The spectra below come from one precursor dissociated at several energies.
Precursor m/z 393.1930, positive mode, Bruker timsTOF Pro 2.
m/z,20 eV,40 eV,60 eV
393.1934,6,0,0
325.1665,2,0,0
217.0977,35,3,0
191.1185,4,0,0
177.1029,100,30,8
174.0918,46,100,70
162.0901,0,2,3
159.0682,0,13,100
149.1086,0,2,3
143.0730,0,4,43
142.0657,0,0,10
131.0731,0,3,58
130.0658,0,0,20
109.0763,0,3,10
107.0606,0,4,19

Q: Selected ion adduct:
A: [M+H]+
Q: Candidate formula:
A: C22H24N4O3
Q: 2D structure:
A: COc1ccc2[nH]cc(CCNC(=O)Nc3ccc(NC(=O)C4CC4)cc3)c2c1
Q: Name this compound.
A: N-[4-({[2-(5-methoxy-1H-indol-3-yl)ethyl]carbamoyl}amino)phenyl]cyclopropanecarboxamide
